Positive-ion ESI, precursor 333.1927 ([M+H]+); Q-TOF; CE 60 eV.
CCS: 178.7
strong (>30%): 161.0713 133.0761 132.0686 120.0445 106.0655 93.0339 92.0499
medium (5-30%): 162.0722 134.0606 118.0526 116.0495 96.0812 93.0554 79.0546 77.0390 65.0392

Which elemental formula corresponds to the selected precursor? C17H25N4O3+. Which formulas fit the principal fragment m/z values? 161.0713 C9H9N2O+, 133.0761 C8H9N2+, 132.0686 C8H8N2+, 120.0445 C7H6NO+, 106.0655 C7H8N+, 93.0339 C6H5O+, 92.0499 C6H6N+, 65.0392 C5H5+. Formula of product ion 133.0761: C8H9N2+. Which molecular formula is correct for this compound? C17H24N4O3. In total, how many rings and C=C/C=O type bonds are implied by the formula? 8. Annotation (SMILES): OC1(CC(=O)NC)CCCN(C(=O)c2cnc(C)nc2C2CC2)C1.
